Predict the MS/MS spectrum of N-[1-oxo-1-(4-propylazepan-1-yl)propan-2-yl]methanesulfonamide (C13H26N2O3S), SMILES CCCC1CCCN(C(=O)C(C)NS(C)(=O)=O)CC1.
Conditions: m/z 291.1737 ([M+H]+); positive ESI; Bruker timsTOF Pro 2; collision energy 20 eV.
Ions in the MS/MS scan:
# Large (30-100%)
291.1743; 248.1322; 142.1596
# Medium (5-30%)
122.0280; 170.1545; 213.1966
# Small (0-5%)
168.1390
